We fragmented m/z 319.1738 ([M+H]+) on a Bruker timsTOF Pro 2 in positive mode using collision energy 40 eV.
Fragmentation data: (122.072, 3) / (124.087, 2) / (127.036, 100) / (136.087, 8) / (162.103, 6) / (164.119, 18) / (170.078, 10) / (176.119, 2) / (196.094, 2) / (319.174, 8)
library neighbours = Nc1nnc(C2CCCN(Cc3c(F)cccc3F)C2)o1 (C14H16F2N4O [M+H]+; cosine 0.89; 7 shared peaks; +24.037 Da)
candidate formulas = C12H26N6S2 (+1.5 ppm), C17H20F2N4 (+2.9 ppm), C9H19FN10O2 (-3.5 ppm), C11H22F4N4O2 (-4.3 ppm), C16H24F2O4 (+7.1 ppm); 27 CHNOPSFCl formulas within 10 ppm
formula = C17H20F2N4
fragments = 170.078 C9H10F2N+; 164.119 C9H14N3+; 162.103 C9H12N3+; 136.087 C7H10N3+; 127.036 C7H5F2+
smiles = Fc1ccc(CN2CCCC(c3nncn3C3CC3)C2)cc1F
name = 3-(4-cyclopropyl-4H-1,2,4-triazol-3-yl)-1-[(3,4-difluorophenyl)methyl]piperidine
